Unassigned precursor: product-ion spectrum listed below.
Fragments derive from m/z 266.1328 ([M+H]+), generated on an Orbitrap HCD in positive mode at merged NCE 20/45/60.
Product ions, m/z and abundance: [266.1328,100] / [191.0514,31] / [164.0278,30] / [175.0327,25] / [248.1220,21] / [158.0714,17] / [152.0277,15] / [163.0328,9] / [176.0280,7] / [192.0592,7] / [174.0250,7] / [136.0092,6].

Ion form [M+H]+; neutral M computed as 266.1328 - 1.0073 = 265.1255.
Only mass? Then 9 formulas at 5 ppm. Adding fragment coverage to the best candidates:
C13H19N3OS +2.4 ppm, 100%
C8H14F3N7 -2.8 ppm, 10%
C10H17F6N -3.8 ppm, 10%
C12H21ClFNO2 +3.9 ppm, 63%
C11H21FNO3P +4.6 ppm, 38%
Chosen: C13H19N3OS. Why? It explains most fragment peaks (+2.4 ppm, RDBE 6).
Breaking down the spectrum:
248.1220 C13H18N3S+, loss of water (H2O)
175.0327 C9H7N2S+, loss of C4H13NO
164.0278 C7H6N3S+, loss of C6H14O
163.0328 C8H7N2S+, loss of C5H13NO
152.0277 C6H6N3S+, loss of C7H14O
Interpreted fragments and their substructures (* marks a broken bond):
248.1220 *C(CNc1ncnc2ccsc12)CC(C)(C)C
164.0278 *CNc1ncnc2ccsc12
152.0277 *Nc1ncnc2ccsc12
The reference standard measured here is 4,4-dimethyl-1-({thieno[3,2-d]pyrimidin-4-yl}amino)pentan-2-ol, C13H19N3OS, CC(C)(C)CC(O)CNc1ncnc2ccsc12.
